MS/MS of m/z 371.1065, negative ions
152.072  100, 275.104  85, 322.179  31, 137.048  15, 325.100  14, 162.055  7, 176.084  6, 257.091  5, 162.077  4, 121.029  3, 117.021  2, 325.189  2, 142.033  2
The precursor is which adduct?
[M+HCOO]-
Provide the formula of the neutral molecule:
C15H16F2N2O4
What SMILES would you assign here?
COc1ccc(CNC(=O)NCc2ccco2)c(OC(F)F)c1
Instrument:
Bruker timsTOF Pro 2
Which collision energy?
stepped 20/40/60 eV
Collision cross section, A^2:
182.8
